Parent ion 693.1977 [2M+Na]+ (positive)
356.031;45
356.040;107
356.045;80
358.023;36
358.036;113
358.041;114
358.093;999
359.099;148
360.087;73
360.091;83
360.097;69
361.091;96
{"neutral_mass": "335.1037", "formula": "C16H18ClN3O3", "fragments": "358.093 C16H18ClN3NaO3+", "instrument": "Bruker timsTOF Pro 2", "collision_energy": "40 eV", "ccs": "259.5"}
